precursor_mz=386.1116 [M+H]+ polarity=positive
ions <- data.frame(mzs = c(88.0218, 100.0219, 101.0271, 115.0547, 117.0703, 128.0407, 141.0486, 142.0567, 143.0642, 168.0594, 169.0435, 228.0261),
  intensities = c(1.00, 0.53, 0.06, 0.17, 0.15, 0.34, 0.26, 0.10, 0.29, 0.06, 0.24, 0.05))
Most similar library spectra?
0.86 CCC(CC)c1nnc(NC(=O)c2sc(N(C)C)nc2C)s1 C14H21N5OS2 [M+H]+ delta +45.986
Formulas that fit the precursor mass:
C9H17ClF5N7O2 (-2.4 ppm), C18H19N5OS2 (+3.2 ppm), C12H19ClF3N7S (-5.2 ppm), C17H15N5O6 (+5.4 ppm), C11H24Cl2F3N5S (-10.0 ppm); 146 CHNOPSFCl formulas within 10 ppm
Formula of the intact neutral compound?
C18H19N5OS2
Propose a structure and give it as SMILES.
c1(C2(c3nnc(NC(=O)c4sc(N(C)C)nc4C)s3)CC2)ccccc1
Instrument:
Bruker timsTOF Pro 2
CE:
60 eV
CCS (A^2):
199.9
